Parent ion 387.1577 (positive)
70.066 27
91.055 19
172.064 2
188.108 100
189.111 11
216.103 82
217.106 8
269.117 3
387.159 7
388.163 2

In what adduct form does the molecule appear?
[M+H]+
exact_mass_neutral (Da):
386.1510
Composition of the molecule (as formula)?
C20H23ClN4O2
What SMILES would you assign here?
C1CC(n2cc(Cl)cn2)CN1C(=O)C1CCCN1C(=O)Cc1ccccc1
Instrument:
Bruker timsTOF Pro 2
Collision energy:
stepped 20/40/60 eV
Collision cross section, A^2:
182.9
